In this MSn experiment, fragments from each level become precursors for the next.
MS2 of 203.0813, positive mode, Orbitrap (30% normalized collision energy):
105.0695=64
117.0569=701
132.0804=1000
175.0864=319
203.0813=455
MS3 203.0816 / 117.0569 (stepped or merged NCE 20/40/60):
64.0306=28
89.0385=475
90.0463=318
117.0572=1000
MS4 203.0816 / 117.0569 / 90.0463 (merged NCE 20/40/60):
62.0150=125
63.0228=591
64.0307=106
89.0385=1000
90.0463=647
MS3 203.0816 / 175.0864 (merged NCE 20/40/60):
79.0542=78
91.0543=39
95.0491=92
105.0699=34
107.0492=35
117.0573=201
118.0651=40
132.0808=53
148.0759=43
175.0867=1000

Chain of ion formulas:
C11H11N2O2+, minus C3H4NO2 gives C8H7N+, minus CHN gives C7H6+
C11H11N2O2+, minus CO gives C10H11N2O+
adduct	[M+H-H2O]+
formula	C11H12N2O3
smiles	Cc1c(C(=O)O)cccc1N1CCNC1=O
